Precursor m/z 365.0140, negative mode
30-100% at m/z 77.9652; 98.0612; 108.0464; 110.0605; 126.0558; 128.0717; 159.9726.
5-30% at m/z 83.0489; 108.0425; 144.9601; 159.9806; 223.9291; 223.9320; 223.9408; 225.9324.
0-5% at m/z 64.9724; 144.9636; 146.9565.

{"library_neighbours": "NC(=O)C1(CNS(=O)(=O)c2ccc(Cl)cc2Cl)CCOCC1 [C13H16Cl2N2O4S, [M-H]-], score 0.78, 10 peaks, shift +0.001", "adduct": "[M-H]-", "formula": "C13H16Cl2N2O4S", "precursor_ion": "C13H15Cl2N2O4S-", "fragments": "223.9320 C6H4Cl2NO2S-; 128.0717 C6H10NO2-; 126.0558 C6H8NO2-; 110.0605 C6H8NO-; 108.0464 C6H6NO-; 98.0612 C5H8NO-; 83.0489 C5H7O-; 77.9652 NO2S-", "smiles": "NC(=O)C1(CNS(=O)(=O)c2cc(Cl)ccc2Cl)CCOCC1", "instrument": "Bruker timsTOF Pro 2", "collision_energy": "60 eV", "ccs": "176.3"}
